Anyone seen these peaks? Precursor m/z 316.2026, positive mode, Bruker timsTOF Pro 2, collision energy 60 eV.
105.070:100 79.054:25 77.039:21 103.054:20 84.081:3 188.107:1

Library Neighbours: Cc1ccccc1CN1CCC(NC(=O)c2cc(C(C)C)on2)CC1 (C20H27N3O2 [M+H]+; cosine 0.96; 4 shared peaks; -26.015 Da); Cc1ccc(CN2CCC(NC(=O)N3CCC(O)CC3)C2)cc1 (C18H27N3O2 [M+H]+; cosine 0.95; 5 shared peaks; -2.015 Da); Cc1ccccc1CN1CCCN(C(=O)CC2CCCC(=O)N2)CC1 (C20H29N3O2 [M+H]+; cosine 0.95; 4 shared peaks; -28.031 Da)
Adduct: [M+H]+
Candidate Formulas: C10H27ClFN7O (+1.1 ppm), C18H25N3O2 (+2.1 ppm), C8H26FN9OS (-3.8 ppm); 18 CHNOPSFCl formulas within 10 ppm
Formula: C18H25N3O2
Fragments: 105.070 C8H9+, 79.054 C6H7+, 77.039 C6H5+
Diagnostic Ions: 77.039 = phenyl
Smiles: CC1CCN1CC(=O)NCc1cccc(CN2CCCC2=O)c1
